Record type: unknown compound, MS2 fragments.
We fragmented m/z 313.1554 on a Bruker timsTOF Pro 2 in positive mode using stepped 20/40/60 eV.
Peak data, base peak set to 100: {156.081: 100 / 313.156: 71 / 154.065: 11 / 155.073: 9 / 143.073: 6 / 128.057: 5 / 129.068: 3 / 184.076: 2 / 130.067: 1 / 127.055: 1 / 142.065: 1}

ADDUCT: [M+H]+
FORMULA: C18H20N2O3
SMILES: CC1CN(C(=O)CCc2ccnc3ccccc23)CC1C(=O)O
